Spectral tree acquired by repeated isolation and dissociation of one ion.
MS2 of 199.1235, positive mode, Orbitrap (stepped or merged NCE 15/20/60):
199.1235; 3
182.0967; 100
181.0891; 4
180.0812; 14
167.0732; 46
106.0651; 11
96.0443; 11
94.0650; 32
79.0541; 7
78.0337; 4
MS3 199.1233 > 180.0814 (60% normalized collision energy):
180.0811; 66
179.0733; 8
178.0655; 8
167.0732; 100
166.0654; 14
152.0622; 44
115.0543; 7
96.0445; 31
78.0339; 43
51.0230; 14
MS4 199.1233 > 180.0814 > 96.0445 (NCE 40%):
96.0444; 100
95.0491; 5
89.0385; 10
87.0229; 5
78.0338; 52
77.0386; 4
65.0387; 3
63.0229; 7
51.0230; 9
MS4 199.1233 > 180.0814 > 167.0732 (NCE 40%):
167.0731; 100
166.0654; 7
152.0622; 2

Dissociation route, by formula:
C13H15N2+ -(H5N)-> C13H10N+ -(CH)-> C12H9N+
Which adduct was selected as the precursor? [M+H]+. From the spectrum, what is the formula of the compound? C13H14N2. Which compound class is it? Organic nitrogen compounds > Organonitrogen compounds > Amines. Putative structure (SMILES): c1ccc(CC(N)c2ccccc2)nc1. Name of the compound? Lanicemine.
